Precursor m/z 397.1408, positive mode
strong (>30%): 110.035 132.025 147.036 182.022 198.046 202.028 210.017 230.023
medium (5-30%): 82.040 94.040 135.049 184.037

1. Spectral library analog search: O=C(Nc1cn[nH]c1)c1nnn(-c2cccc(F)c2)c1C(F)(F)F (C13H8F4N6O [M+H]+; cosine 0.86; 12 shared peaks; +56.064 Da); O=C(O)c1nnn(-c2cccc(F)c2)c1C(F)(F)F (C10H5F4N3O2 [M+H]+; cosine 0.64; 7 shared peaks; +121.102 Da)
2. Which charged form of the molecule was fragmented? [M+H]+
3. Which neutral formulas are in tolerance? C27H18F2O (+2.4 ppm), C17H16F4N6O (+3.4 ppm), C17H14F2N10 (-9.0 ppm), C16H29O7PS (-9.2 ppm); 164 CHNOPSFCl formulas within 10 ppm
4. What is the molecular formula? C17H16F4N6O
5. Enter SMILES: CC(C)(C)n1cc(NC(=O)c2nnn(-c3ccc(F)cc3)c2C(F)(F)F)cn1
6. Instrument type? Bruker timsTOF Pro 2
7. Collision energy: 60 eV
8. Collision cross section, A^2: 197.2
